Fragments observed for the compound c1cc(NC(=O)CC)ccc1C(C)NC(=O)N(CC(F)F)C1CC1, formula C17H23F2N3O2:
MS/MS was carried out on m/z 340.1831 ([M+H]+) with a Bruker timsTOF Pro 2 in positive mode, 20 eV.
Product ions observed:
S [> 30 %] | 176.107 [C11H14NO+]
M [5–30 %] | 120.081 [C8H10N+] 122.078 [C5H10F2N+] 148.057 [C6H8F2NO+] 150.092 [C9H12NO+] 191.099 [C8H13F2N2O+]
